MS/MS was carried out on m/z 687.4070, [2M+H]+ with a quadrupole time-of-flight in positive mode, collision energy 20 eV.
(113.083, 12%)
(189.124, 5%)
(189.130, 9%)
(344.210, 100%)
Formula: C18H25N5O2
Fragments: 344.210 C18H26N5O2+, 113.083 C4H9N4+
Smiles: [nH]1cnc(C(C)NC(=O)NCc2ccc(OC3CCCCC3)cc2)n1
Name: 1-{[4-(cyclohexyloxy)phenyl]methyl}-3-[1-(1H-1,2,4-triazol-3-yl)ethyl]urea
